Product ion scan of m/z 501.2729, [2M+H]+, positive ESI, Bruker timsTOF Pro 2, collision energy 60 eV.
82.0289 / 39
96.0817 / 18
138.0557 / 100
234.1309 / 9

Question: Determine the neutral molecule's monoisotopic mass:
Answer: 250.1317
Question: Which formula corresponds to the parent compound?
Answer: C13H18N2O3
Question: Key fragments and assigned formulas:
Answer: 138.0557 C7H8NO2+, 96.0817 C6H10N+, 82.0289 C4H4NO+
Question: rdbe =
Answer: 6
Question: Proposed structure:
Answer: CCc1onc(C)c1C(=O)N1CC(O)C2(CC2)C1
